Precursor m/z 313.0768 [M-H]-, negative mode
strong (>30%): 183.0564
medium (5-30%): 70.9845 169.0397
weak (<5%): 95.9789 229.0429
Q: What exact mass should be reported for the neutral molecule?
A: 314.0837
Q: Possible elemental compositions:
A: C15H14N4O2S (+1.0 ppm), C14H16ClFN2O3 (+2.3 ppm), C13H19N2O3PS (-4.2 ppm), C7H19ClN8S2 (-7.0 ppm), C8H19N4O5PS (+8.6 ppm); 64 CHNOPSFCl formulas within 10 ppm
Q: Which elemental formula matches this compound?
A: C15H14N4O2S
Q: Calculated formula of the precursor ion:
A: C15H13N4O2S-
Q: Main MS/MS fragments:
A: 183.0564 C11H7N2O-, 169.0397 C10H5N2O-, 95.9789 C3N2S-
Q: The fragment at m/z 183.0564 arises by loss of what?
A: C4H6N2OS
Q: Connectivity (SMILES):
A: Cc1nnc(CSc2nc(=O)c(C)c(-c3ccccc3)[nH]2)o1
Q: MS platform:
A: Bruker timsTOF Pro 2
Q: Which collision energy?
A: 60 eV
Q: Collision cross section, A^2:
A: 179.3
